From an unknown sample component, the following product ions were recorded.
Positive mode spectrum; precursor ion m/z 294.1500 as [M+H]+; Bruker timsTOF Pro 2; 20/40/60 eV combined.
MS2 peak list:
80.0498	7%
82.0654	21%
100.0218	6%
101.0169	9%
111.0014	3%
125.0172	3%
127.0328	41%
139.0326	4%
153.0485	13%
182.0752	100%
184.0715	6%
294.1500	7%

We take [M+H]+, so the intact neutral weighs 294.1500 - 1.0073 = 293.1427 Da.
The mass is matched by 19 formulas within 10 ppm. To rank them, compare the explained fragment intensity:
C12H19N7S +1.6 ppm, 97%
C9H20FN7OS -2.3 ppm, 97%
C11H21ClFN5O +2.9 ppm, 68%
C13H21F2NO4 -3.9 ppm, 60%
C9H23N7S2 -9.9 ppm, 39%
Coverage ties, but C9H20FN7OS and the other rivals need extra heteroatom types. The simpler C12H19N7S is right (+1.6 ppm; RDBE 7).
Explaining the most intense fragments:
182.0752 C8H12N3S+, loss of C4H8N4
153.0485 C7H9N2S+, loss of C5H11N5
127.0328 C5H7N2S+, loss of C7H13N5
101.0169 C3H5N2S+, loss of C9H15N5
82.0654 C5H8N+, loss of C7H12N6S
The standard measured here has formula C12H19N7S and structure CCCn1nnnc1CN1CCN(c2nccs2)CC1.
